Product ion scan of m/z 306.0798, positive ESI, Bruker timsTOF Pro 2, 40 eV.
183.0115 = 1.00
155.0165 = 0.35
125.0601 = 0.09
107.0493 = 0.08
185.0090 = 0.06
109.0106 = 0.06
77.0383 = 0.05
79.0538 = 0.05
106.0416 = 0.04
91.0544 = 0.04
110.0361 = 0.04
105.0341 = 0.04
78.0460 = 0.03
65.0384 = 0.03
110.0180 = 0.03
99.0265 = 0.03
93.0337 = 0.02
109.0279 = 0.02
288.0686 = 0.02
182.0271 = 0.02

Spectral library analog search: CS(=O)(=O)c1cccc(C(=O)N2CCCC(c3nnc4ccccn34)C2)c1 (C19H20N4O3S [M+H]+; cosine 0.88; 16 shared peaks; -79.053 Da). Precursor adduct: [M+H]+. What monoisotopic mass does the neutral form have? 305.0722. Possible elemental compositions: C15H15NO4S (+1.1 ppm), C15H13ClFN3O (-1.9 ppm), C16H11N5S (-3.3 ppm); 54 CHNOPSFCl formulas within 10 ppm. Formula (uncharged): C15H15NO4S. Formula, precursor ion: C15H16NO4S+. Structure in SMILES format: O(C)c1cccc(NC(=O)c2cccc(S(C)(=O)=O)c2)c1. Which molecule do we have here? 3-methanesulfonyl-N-(3-methoxyphenyl)benzamide.
